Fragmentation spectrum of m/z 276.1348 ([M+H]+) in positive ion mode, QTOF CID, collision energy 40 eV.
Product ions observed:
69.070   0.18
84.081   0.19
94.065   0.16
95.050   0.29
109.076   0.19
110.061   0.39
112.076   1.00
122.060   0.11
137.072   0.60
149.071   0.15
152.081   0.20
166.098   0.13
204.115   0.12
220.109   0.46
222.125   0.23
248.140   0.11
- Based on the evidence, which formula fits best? C14H17N3O3
- Connectivity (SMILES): Cc1cc(-c2noc(C3(C)CCC(=O)NC3)n2)c(C)o1
